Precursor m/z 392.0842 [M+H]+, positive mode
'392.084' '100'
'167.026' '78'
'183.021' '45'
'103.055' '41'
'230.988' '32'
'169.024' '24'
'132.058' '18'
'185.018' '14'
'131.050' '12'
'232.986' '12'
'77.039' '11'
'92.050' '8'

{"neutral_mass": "391.0757", "formula": "C18H18ClN3O3S", "smiles": "CC1Cc2cc(S(=O)(=O)N(CCC#N)Cc3ccccn3)cc(Cl)c2O1", "name": "7-chloro-N-(2-cyanoethyl)-2-methyl-N-[(pyridin-2-yl)methyl]-2,3-dihydro-1-benzofuran-5-sulfonamide", "instrument": "Bruker timsTOF Pro 2", "collision_energy": "stepped 20/40/60 eV", "ccs": "190.9"}
